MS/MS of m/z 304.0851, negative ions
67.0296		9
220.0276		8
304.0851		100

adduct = [M-H]-
neutral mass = 305.0931
candidate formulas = C13H12FN5O3 (-0.1 ppm), C11H14F3N5S (+0.6 ppm), C15H16ClN3O2 (-2.4 ppm), C8H13ClFN9O (+2.7 ppm); 24 CHNOPSFCl formulas within 5 ppm
formula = C15H16ClN3O2
fragments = 220.0276 C10H7ClN3O-; 67.0296 C3H3N2-
smiles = O=C(Nc1cccc(Cl)c1)c1ccnn1C1CCOCC1
instrument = Orbitrap ID-X
collision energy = NCE 20%
